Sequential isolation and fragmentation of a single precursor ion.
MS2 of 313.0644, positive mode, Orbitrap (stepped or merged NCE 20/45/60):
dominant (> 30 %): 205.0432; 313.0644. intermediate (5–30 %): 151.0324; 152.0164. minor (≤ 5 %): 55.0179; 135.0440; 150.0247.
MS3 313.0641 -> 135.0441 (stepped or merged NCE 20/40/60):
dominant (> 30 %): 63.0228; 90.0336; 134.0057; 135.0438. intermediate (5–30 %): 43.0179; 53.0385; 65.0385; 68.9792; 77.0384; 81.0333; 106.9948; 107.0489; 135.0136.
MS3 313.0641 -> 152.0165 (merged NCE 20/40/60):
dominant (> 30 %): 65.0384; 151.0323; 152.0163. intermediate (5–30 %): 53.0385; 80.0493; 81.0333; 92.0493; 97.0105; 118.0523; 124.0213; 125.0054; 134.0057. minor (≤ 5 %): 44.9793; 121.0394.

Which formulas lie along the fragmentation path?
C16H13N2O3S+ -(C8H6N2OS)-> C8H7O2+
Q: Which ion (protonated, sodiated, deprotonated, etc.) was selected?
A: [M+H]+
Q: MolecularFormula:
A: C16H12N2O3S
Q: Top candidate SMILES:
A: O=C(Nc1ccc2ncsc2c1)C1COc2ccccc2O1
